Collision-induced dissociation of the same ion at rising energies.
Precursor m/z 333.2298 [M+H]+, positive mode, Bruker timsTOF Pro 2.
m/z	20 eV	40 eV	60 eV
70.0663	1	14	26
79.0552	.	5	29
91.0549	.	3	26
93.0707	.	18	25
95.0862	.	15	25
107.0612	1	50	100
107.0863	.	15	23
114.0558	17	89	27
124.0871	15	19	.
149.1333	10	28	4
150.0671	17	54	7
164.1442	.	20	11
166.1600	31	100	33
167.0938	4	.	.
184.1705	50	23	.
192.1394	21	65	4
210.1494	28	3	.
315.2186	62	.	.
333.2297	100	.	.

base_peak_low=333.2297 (C18H29N4O2+); base_peak_high=107.0612 (C6H7N2+)
1. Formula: C18H28N4O2
2. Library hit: 2-(2-hydroxy-5-methylcyclohexyl)-N-[2-(pyrazin-2-yl)ethyl]pyrrolidine-1-carboxamide
3. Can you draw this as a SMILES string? CC1CCC(O)C(C2CCCN2C(=O)NCCc2cnccn2)C1
